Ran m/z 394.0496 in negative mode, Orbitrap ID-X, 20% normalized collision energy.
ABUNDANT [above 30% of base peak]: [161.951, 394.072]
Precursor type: [M+Cl]-
Formulas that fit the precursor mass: C15H19Cl2N3O3 (-0.4 ppm), C18H14FNO6 (-0.9 ppm), C12H15F2N7S2 (+1.0 ppm), C12H20Cl2FN3O4 (-3.6 ppm), C11H11F6N5O2 (-4.2 ppm); 55 CHNOPSFCl formulas within 5 ppm
What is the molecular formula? C15H19Cl2N3O3
Major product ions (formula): 161.951 C5H2Cl2NO-
Candidate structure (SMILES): CN1CC(C(=O)NC(C)(C)COc2ncc(Cl)cc2Cl)CC1=O
